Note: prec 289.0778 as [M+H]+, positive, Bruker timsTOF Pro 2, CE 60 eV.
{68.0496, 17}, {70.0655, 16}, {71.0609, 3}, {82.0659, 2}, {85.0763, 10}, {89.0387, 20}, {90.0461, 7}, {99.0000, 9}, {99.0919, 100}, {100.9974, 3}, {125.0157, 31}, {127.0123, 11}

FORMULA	C12H17ClN2O2S
SMILES	Cc1cc(Cl)ccc1S(=O)(=O)N1CCCNCC1
NAME	1-(4-chloro-2-methylbenzenesulfonyl)-1,4-diazepane
